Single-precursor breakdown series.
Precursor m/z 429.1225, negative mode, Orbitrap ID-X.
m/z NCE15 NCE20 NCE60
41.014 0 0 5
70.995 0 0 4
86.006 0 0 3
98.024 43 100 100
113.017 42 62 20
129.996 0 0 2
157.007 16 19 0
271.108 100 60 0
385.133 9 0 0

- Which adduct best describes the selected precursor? [M-H]-
- what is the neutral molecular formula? C20H22N4O5S
- Canonical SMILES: c1cc2[nH]cc(CCNC(=O)c3sc(NC(=O)CCC(=O)O)nc3C)c2cc1OC
- Name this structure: EiM08-26631
